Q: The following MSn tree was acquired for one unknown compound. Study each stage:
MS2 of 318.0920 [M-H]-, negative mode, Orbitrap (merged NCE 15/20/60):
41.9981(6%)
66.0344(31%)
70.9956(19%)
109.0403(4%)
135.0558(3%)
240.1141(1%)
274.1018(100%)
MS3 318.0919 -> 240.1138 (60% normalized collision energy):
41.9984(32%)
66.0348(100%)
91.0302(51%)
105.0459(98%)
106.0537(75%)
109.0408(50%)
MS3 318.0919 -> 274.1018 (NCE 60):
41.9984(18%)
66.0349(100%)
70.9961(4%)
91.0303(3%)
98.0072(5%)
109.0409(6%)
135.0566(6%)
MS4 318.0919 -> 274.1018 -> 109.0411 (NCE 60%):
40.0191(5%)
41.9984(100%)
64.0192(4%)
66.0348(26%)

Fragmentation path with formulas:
C15H16N3O3S- -(CO2)-> C14H16N3OS- -(C9H11NS)-> C5H5N2O-
FORMULA: C15H17N3O3S
SMILES: Cc1nc(C2CCN(C(=O)c3ccc[nH]3)CC2)sc1C(=O)O
